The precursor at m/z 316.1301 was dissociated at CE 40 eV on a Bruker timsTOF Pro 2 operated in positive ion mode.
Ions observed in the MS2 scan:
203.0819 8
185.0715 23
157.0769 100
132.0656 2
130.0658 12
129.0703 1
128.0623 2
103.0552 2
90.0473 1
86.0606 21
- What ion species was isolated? [M+H]+
- What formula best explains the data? C16H17N3O4
- Output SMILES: O=C(O)C1COCCN1C(=O)Cc1ccc(-n2cccn2)cc1
